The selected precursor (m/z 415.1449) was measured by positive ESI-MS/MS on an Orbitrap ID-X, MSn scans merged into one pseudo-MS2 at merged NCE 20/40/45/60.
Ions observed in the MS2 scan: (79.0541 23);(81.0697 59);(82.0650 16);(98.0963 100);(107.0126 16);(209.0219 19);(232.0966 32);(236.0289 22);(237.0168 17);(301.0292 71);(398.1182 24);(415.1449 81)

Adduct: [M+H]+
Candidate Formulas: C17H20F6N2O3 (-0.5 ppm), C15H25F3N4O2S2 (+1.3 ppm), C10H26ClF3N8S2 (+3.3 ppm), C18H30ClF2O2PS (+3.7 ppm); 93 CHNOPSFCl formulas within 5 ppm
Formula: C17H20F6N2O3
Precursor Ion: C17H21F6N2O3+
Smiles: O=C(NCC1CCCCN1)c1cc(OCC(F)(F)F)ccc1OCC(F)(F)F
Name: flecainide
